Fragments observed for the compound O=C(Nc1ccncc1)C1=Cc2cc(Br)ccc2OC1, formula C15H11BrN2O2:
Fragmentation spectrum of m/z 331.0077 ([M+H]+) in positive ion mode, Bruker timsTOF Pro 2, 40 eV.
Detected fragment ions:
m/z	Rel. Int.	assignment
96.045	29
114.047	25	C9H6+
121.040	56	C6H5N2O+
158.037	8	C10H6O2+
192.965	77	C9H6Br+
208.960	92	C9H6BrO+
236.955	100	C10H6BrO2+
Ion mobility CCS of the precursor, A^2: 176.4
